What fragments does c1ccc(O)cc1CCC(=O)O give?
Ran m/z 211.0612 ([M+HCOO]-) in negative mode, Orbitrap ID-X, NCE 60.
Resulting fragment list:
44.9978:100 106.0421:97 119.0498:93 121.0293:46 121.0657:56
